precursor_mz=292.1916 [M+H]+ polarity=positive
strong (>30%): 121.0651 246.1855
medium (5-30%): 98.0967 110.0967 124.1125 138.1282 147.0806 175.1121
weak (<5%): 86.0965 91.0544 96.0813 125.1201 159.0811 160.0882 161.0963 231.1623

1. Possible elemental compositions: C17H25NO3 (+3.0 ppm), C15H22FN5 (-5.5 ppm), C14H29NO3S (-8.6 ppm), C12H23F2N5O (-9.4 ppm); 10 CHNOPSFCl formulas within 10 ppm
2. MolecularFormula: C17H25NO3
3. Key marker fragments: 121.0651 = methoxybenzyl
4. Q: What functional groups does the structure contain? carboxylic acid; methoxy; tertiary amine; benzene ring; piperidine
5. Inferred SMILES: CCC(C(=O)O)N1CCC(Cc2ccc(OC)cc2)CC1
6. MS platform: Bruker timsTOF Pro 2
7. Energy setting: 40 eV
